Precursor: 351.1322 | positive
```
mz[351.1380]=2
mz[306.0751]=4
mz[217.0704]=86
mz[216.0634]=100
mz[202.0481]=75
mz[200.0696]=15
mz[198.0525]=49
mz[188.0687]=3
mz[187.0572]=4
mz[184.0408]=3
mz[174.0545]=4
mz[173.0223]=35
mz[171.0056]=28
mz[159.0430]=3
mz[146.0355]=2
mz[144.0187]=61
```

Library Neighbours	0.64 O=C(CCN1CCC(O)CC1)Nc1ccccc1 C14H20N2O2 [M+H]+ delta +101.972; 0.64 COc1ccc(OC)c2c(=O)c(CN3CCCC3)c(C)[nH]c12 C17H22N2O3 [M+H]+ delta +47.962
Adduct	[M+Na]+
Neutral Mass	328.1423
Formula	C18H20N2O4
Groups	amide; methoxy; benzene ring
Smiles	c1cc(OC)c(OCC(=O)Nc2ccccc2)c(C(=O)N(C)C)c1
Name	3-methoxy-N,N-dimethyl-2-[(phenylcarbamoyl)methoxy]benzamide
Instrument	Bruker timsTOF Pro 2
Collision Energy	40 eV
Ccs	185.5
